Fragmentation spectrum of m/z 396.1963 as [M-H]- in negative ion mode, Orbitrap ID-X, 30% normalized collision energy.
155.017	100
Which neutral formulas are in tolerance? C19H31N3O4S (+0.1 ppm), C18H33ClFNO5 (+1.1 ppm), C16H29F6NO3 (-4.0 ppm); 37 CHNOPSFCl formulas within 5 ppm. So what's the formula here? C19H31N3O4S. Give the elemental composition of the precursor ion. C19H30N3O4S-. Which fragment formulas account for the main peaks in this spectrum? 155.017 C7H7O2S-. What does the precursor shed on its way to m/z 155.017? C12H23N3O2. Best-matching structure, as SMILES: Cc1ccc(S(=O)(=O)NC(C(=O)NCC2(C)CCN(C)CC2)C(C)O)cc1.
